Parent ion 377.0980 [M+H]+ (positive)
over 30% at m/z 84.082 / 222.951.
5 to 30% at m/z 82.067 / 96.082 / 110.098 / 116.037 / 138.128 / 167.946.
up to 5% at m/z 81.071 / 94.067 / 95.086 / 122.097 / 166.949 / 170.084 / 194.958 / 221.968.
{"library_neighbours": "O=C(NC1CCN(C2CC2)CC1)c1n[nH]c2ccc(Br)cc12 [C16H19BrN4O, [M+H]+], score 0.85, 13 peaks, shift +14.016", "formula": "C17H21BrN4O", "fragments": "222.951 C8H4BrN2O+; 138.128 C9H16N+; 84.082 C5H10N+", "groups": "amide; tertiary amine; benzene ring; piperidine; pyrazole; aryl bromide", "smiles": "C1CC(NC(=O)c2n[nH]c3ccc(Br)cc23)CCN1CC1CC1", "instrument": "Bruker timsTOF Pro 2", "collision_energy": "60 eV", "ccs": "183.0"}
